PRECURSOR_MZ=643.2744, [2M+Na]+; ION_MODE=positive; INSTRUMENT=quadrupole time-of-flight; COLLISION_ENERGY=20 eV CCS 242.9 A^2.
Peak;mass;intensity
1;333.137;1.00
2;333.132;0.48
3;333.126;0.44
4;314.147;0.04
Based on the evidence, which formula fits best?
C17H18N4O2
